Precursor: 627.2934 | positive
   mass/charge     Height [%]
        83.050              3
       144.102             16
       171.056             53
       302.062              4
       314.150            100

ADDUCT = [2M+H]+
NEUTRAL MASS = 313.1426
FORMULA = C17H19N3O3
FRAGMENTS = 314.150 C17H20N3O3+; 171.056 C10H7N2O+; 144.102 C7H14NO2+; 83.050 C5H7O+
NAME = 9-(3-phenyl-1H-pyrazole-4-carbonyl)-2,6-dioxa-9-azaspiro[4.5]decane
SMILES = O=C(c1c[nH]nc1-c1ccccc1)N1CCOC2(CCOC2)C1
INSTRUMENT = Bruker timsTOF Pro 2
COLLISION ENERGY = 20/40/60 eV combined
CCS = 231.4
